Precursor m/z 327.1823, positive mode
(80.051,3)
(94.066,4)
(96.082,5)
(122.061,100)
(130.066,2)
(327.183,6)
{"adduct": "[M+H]+", "formula": "C18H22N4O2", "rdbe": "10", "smiles": "Cc1ccc(C(=O)NCC2CC(=O)N(C)C2c2ccncc2)n1C", "instrument": "Bruker timsTOF Pro 2", "collision_energy": "20/40/60 eV combined", "ccs": "185.9"}
